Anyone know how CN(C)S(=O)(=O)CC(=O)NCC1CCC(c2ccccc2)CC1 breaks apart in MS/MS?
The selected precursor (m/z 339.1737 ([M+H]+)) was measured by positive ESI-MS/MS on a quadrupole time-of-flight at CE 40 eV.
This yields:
No. | m/z | RelativeIntensity
1 | 67.054 | 3
2 | 81.070 | 6
3 | 86.060 | 2
4 | 91.054 | 100
5 | 93.070 | 4
6 | 95.086 | 19
7 | 105.070 | 22
8 | 108.012 | 8
9 | 117.070 | 12
10 | 129.070 | 11
11 | 131.049 | 3
12 | 131.086 | 8
13 | 138.091 | 3
14 | 143.085 | 5
15 | 148.076 | 2
16 | 150.022 | 9
17 | 171.117 | 5
18 | 185.133 | 3
19 | 202.159 | 7
20 | 230.154 | 2
Collision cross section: 191.0
